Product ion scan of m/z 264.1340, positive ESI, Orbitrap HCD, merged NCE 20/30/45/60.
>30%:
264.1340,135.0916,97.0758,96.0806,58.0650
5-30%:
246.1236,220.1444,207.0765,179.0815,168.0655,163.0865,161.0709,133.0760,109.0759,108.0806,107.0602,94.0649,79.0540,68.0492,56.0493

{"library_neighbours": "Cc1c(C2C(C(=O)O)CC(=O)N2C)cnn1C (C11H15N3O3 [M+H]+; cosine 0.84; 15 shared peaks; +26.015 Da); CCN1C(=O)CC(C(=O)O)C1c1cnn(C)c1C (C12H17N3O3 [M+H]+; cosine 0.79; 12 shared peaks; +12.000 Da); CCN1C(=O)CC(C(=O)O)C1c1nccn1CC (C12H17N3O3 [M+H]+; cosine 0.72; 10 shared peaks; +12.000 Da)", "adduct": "[M+H]+", "formula": "C13H17N3O3", "fragments": "135.0916 C8H11N2+; 97.0758 C5H9N2+; 96.0806 C6H10N+; 58.0650 C3H8N+; 56.0493 C3H6N+", "smiles": "n1cc(C2C(C(=O)O)CC(=O)N2C2CC2)c(C)n1C"}
